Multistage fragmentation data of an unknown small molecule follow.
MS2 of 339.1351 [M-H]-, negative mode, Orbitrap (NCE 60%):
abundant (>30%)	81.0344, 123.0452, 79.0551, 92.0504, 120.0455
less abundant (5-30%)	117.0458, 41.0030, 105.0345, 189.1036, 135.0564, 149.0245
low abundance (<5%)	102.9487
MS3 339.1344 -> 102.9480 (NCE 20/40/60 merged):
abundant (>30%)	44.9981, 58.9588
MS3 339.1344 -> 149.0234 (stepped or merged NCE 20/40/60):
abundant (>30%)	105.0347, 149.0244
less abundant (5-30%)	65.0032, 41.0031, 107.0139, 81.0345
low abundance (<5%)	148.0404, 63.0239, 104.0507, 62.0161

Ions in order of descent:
C19H19N2O4- -(C11H14N2O)-> C8H5O3-
{"formula": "C19H20N2O4", "name": "4,6-dimethyl-2-oxo-N-[2-(1-pyrrolidinylcarbonyl)phenyl]-2H-pyran-5-carboxamide", "smiles": "Cc1cc(=O)oc(C)c1C(=O)Nc1ccccc1C(=O)N1CCCC1"}
